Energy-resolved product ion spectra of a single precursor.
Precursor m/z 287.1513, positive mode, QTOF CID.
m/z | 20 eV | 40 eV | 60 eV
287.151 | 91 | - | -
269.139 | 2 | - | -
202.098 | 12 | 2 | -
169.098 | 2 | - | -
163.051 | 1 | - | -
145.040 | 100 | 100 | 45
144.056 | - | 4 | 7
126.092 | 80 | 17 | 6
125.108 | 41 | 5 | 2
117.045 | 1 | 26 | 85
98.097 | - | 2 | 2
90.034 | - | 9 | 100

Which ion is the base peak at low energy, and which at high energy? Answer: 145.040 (C8H5N2O+) and 90.034 (C6H4N+), respectively.
What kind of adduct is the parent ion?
[M+H]+
Major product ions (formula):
202.098 C11H12N3O+; 145.040 C8H5N2O+; 126.092 C7H12NO+; 125.108 C7H13N2+; 117.045 C7H5N2+; 90.034 C6H4N+
Which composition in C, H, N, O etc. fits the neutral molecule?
C15H18N4O2
Best-matching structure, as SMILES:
CC(CN1CCCC1=O)NC(=O)c1cccc2cn[nH]c12
